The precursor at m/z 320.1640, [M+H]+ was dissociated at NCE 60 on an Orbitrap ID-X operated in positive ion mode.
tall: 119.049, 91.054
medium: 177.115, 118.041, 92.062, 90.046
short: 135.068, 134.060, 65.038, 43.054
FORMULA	C21H21NO2
SMILES	CCCNC(=O)c1cccc(COc2ccc3ccccc3c2)c1
